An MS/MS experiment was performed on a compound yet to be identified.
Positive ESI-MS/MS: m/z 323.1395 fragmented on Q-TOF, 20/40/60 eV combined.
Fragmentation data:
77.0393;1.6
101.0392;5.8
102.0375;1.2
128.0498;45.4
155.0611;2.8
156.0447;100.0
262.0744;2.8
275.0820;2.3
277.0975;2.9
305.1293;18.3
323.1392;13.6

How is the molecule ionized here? [M+H]+
Give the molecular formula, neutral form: C19H18N2O3
Top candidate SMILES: CCOc1ccc(NC(=O)c2cccc3cccnc23)cc1OC
Identified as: N-(4-ethoxy-3-methoxyphenyl)quinoline-8-carboxamide
